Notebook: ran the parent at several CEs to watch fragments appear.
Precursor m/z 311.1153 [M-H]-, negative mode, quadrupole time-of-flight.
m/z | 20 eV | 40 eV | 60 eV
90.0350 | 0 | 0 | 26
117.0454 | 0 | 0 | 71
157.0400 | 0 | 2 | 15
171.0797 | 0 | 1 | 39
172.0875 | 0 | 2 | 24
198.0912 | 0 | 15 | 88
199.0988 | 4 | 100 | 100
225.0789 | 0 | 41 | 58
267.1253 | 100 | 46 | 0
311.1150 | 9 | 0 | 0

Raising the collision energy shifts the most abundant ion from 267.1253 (C15H15N4O-) to 199.0988 (C11H11N4-).
1. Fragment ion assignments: 267.1253 C15H15N4O-; 225.0789 C12H9N4O-; 199.0988 C11H11N4-; 172.0875 C10H10N3-; 90.0350 C6H4N-
2. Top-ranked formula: C16H16N4O3
3. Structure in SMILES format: O=C(O)C1(C(=O)Nc2cccc(-c3nc(C4CC4)n[nH]3)c2)CC1
